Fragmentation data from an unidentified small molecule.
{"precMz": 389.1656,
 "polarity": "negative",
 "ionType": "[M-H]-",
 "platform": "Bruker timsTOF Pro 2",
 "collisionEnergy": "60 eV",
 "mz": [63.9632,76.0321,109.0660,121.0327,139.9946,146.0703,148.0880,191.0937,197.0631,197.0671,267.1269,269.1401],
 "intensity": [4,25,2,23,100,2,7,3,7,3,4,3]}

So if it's [M-H]-, the molecule itself is 389.1656 + 1.0073 = 390.1729 Da.
Accurate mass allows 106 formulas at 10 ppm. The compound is C19H26N4O3S (+0.8 ppm, 9 rings plus double bonds).
Taking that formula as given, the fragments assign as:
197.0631 C10H13O2S-, loss of C9H12N4O
148.0880 C8H10N3-, loss of C11H15NO3S
121.0327 C4H9O2S-, loss of C15H16N4O
76.0321 C6H4-, loss of C13H21N4O3S
63.9632 O2S-, loss of C19H25N4O
Interpreted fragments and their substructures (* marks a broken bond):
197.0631 *c1ccc(S(=O)(=O)CCCC)cc1
148.0880 *C1CCc2nc(CC)nn2C1
121.0327 *S(=O)(=O)CCCC
76.0321 *c1ccc(*)cc1
The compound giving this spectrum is 4-(butane-1-sulfonyl)-N-{2-ethyl-5H,6H,7H,8H-[1,2,4]triazolo[1,5-a]pyridin-6-yl}benzamide, C19H26N4O3S, SMILES CCCCS(=O)(=O)c1ccc(C(=O)NC2CCc3nc(CC)nn3C2)cc1.
